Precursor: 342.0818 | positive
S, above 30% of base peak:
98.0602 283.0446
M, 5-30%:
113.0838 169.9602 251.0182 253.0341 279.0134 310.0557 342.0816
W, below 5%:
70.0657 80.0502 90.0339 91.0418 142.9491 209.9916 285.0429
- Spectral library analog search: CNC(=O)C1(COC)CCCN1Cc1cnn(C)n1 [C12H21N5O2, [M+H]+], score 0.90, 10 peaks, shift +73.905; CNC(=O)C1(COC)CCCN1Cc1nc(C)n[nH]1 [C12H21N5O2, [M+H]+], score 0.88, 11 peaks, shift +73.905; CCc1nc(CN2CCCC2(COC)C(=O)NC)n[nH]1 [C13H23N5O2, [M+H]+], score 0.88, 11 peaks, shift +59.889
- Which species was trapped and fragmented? [M+H]+
- Determine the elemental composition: C14H20BrN3O2
- Can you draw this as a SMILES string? CNC(=O)C1(COC)CCCN1Cc1ccc(Br)cn1
- MS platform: Bruker timsTOF Pro 2
- Which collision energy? stepped 20/40/60 eV
- CCS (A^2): 169.9
